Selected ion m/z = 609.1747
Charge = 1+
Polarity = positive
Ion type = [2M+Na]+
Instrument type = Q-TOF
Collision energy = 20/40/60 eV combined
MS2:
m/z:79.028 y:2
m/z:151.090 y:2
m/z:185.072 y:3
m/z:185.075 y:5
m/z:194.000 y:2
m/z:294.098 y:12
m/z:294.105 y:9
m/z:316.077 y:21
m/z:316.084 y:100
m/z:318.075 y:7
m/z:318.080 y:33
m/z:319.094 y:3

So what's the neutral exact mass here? 293.0931. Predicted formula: C14H16ClN3O2. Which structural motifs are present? amide, phenol, benzene ring, pyrazole, aryl chloride. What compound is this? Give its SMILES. Cc1c(C(=O)Nc2ccc(O)c(Cl)c2)cnn1C(C)C. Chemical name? N-(3-chloro-4-hydroxyphenyl)-5-methyl-1-(propan-2-yl)-1H-pyrazole-4-carboxamide.
